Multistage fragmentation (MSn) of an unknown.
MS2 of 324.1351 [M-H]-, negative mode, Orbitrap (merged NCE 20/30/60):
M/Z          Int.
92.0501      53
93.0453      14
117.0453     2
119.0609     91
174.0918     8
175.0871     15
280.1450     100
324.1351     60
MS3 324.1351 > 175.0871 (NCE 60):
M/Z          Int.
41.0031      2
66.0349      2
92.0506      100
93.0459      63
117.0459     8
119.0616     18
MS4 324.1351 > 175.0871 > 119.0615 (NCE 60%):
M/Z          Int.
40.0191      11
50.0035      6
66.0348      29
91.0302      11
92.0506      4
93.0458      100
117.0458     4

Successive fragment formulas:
C18H18N3O3- -(C8H7NO2)-> C10H11N2O- -(C3H4O)-> C7H7N2-
{"formula": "C18H19N3O3", "smiles": "O=C(O)c1cccc(N2CCCC(C(=O)Nc3ccccc3)C2)n1", "name": "6-[3-(phenylcarbamoyl)piperidin-1-yl]pyridine-2-carboxylic acid"}
